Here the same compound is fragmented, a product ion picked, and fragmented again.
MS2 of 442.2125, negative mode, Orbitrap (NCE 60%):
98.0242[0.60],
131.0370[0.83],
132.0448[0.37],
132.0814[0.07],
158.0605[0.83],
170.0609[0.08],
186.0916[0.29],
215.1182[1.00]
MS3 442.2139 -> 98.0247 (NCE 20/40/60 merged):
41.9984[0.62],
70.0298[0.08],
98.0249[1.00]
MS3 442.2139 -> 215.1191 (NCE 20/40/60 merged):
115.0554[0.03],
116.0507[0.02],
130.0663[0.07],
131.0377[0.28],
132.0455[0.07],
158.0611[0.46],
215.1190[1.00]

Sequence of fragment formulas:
C27H28N3O3- -(C23H24N2O)-> C4H4NO2-
C27H28N3O3- -(C14H13NO2)-> C13H15N2O-
- What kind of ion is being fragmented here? [M-H]-
- Which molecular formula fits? C27H29N3O3
- Assigned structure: C1(=O)CC(C(=O)N2CCC(C3C(=O)Nc4ccccc43)CC2)CN1c1ccc2c(c1)CCC2
